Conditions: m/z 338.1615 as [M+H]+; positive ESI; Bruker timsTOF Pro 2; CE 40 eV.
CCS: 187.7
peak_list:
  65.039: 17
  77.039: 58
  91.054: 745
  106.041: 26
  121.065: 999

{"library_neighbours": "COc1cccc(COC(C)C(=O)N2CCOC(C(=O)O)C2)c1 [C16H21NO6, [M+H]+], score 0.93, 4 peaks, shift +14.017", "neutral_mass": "337.1539", "formula": "C18H19N5O2", "precursor_ion": "C18H20N5O2+", "smiles": "COc1cccc(CNC(=O)Nc2ncn(Cc3ccccc3)n2)c1"}
